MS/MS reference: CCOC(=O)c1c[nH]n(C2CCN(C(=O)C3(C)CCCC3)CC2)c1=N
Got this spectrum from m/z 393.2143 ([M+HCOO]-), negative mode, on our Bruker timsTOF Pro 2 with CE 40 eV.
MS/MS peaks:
big peaks (above 30% of base peak): [154.062]
mid-size peaks (5-30%): [108.020, 126.093, 220.108, 347.209]
small peaks (below 5%): [137.036]
Collision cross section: 205.5
